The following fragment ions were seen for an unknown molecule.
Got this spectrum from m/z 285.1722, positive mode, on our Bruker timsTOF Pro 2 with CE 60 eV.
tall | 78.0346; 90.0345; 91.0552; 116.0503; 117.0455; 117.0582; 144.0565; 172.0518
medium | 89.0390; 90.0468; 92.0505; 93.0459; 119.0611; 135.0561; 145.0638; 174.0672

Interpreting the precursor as [M+H]+ gives M = 285.1722 - 1.0073, i.e. 284.1649 Da.
Formula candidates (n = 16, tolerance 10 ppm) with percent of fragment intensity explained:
C13H21FN4O2 +0.2 ppm, 51%
C14H25N2O2P -1.6 ppm, 51%
C16H20N4O +4.3 ppm, 100%
C13H24N4OS -7.6 ppm, 51%
C9H17FN10 +9.7 ppm, 77%
The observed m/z 172.0518 matches C9H6N3O+, which is contained in C16H20N4O and absent from C9H17FN10.
The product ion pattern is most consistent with C16H20N4O (mass error +4.3 ppm, RDBE 9).
Fragment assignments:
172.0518 C9H6N3O+, loss of C7H15N
144.0565 C8H6N3+, loss of C8H15NO
117.0455 C7H5N2+, loss of C9H16N2O
90.0345 C6H4N+, loss of C10H17N3O
78.0346 C5H4N+, loss of C11H17N3O
Structure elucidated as CN(C(=O)c1ccc(-n2cccn2)nc1)C1CCCCC1; its formula is C16H20N4O.
